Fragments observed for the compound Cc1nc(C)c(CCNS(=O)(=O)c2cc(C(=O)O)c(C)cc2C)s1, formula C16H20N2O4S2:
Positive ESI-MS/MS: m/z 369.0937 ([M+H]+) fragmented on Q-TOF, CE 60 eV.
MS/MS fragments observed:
ion 166.009: 31 <C8H6O2S+> | ion 155.064: 30 <C7H11N2S+> | ion 149.060: 82 <C9H9O2+> | ion 140.053: 88 <C7H10NS+> | ion 133.065: 33 <C9H9O+> | ion 131.050: 177 <C9H7O+> | ion 127.045: 999 <C6H9NS+> | ion 126.038: 565 <C6H8NS+> | ion 121.065: 66 <C8H9O+> | ion 112.022: 48 <C5H6NS+> | ion 105.070: 56 <C8H9+> | ion 103.055: 129 <C8H7+> | ion 99.027: 97 | ion 93.070: 35 <C7H9+> | ion 91.055: 67 <C7H7+> | ion 86.019: 58 | ion 85.011: 39 | ion 79.055: 30 | ion 77.039: 152 <C6H5+> | ion 70.996: 65
Collision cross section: 174.3
